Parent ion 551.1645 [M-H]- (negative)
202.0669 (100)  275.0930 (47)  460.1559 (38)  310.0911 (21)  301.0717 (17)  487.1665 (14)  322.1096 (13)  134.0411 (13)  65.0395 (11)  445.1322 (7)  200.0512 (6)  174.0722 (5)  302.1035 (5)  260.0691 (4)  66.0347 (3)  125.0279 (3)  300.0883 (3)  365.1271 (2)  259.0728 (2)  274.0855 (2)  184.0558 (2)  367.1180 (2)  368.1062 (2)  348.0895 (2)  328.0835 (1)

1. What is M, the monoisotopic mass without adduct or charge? 552.1721
2. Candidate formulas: C20H29FN4O13 (+0.5 ppm), C22H26F2N8O5S (+0.5 ppm), C30H22F2N6O3 (-0.7 ppm), C25H25FN8O4S (+2.6 ppm), C36H28N2S2 (+4.3 ppm); 308 CHNOPSFCl formulas within 5 ppm
3. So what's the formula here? C30H22F2N6O3
4. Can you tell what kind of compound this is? Benzenoids > Benzene and substituted derivatives > Anilides
5. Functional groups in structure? amide; benzene ring; pyridine; pyrazole; aryl fluoride
6. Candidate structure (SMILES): Cc1ccc(C(=O)Nc2ccc(Oc3cc4cnn(C)c4cc3-c3cn[nH]c3)c(F)c2)c(=O)n1-c1ccc(F)cc1
7. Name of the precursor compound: Merestinib
8. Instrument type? Orbitrap ID-X
9. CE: 45% (normalized)
